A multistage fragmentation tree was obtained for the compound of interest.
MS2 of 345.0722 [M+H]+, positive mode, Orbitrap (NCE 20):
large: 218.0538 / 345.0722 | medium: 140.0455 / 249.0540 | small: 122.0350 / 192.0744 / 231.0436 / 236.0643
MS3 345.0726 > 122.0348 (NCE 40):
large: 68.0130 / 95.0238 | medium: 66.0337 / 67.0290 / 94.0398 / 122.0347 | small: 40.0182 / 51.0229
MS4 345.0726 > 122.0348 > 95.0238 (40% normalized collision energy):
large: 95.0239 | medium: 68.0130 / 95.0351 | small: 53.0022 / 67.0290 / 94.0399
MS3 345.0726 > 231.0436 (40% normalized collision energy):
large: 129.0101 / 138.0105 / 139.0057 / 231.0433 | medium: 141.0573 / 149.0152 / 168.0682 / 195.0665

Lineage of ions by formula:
C14H13ClF3N4O+ -(C9H9ClF3N)-> C5H4N3O+ -(CHN)-> C4H3N2O+
C14H13ClF3N4O+ -(C3H5F3O)-> C11H8ClN4+
FORMULA: C14H12ClF3N4O
SMILES: O=C(Nc1ccc(Cl)cc1)c1cnn2c1NCCC2C(F)(F)F
NAME: N-(4-chlorophenyl)-7-(trifluoromethyl)-4H,5H,6H,7H-pyrazolo[1,5-a]pyrimidine-3-carboxamide
